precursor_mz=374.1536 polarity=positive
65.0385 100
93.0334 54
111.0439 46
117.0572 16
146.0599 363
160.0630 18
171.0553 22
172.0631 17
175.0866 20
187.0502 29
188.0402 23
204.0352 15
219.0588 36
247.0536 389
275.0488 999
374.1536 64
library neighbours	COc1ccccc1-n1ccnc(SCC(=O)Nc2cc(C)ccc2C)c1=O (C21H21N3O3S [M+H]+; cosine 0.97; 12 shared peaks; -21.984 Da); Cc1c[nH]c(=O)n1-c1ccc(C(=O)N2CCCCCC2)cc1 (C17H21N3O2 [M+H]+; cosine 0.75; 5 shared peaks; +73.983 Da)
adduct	[M+H]+
formula	C19H23N3O3S
fragments	275.0488 C13H11N2O3S+, 247.0536 C12H11N2O2S+, 219.0588 C11H11N2OS+, 93.0334 C6H5O+, 65.0385 C5H5+
smiles	COc1ccccc1-n1ccnc(SCC(=O)NC2CCCCC2)c1=O
instrument	Orbitrap ID-X, MSn scans merged into one pseudo-MS2
collision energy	NCE 15/20/40/60 merged
